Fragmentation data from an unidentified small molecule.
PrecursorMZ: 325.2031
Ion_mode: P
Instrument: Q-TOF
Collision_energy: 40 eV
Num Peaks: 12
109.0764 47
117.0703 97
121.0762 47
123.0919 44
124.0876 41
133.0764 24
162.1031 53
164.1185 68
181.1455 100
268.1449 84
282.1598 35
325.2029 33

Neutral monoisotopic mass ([M+H]+): 325.2031 - 1.0073 = 324.1958 Da
formula_candidates=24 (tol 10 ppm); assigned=C19H24N4O; error=+2.5 ppm; rdbe=10
Consistent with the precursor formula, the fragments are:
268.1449 C16H18N3O+, loss of C3H7N
181.1455 C9H17N4+, loss of C10H8O
164.1185 C9H14N3+, loss of C10H11NO
162.1031 C9H12N3+, loss of C10H13NO
117.0703 C9H9+, loss of C10H16N4O
Candidate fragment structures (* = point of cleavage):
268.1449 *C(NC(=O)C1Cc2ccccc2C1)C(*)c1cncn1C
181.1455 *NC1CN(C)CC1c1cncn1C
164.1185 *C1CN(C)CC1c1cncn1C
162.1031 *C1CN(C)CC1c1cncn1C
These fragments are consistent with N-[(3S,4R)-1-methyl-4-(1-methyl-1H-imidazol-5-yl)pyrrolidin-3-yl]-2,3-dihydro-1H-indene-2-carboxamide, C19H24N4O (c1cccc2c1CC(C(=O)NC1CN(C)CC1c1cncn1C)C2).
